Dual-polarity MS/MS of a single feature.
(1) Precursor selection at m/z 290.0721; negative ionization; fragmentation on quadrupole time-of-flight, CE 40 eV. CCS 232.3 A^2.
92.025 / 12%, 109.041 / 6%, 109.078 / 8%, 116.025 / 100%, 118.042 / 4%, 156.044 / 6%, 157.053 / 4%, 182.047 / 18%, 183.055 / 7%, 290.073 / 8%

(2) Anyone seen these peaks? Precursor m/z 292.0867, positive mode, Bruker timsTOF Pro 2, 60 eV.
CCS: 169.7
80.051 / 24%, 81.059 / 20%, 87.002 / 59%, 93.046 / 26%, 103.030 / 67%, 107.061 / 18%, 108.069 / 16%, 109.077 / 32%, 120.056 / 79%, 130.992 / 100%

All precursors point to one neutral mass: 291.0794 from 290.0721 as [M-H]-, 291.0794 from 292.0867 as [M+H]+.
Elemental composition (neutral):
C12H13N5O2S
Give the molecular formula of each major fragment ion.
from the [M-H]- precursor, 118.042 C6H4N3-, 116.025 C6H2N3-, 109.078 C6H9N2-
Top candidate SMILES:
CC(C)n1cnc(S(=O)(=O)Nc2cc(C#N)ccn2)c1
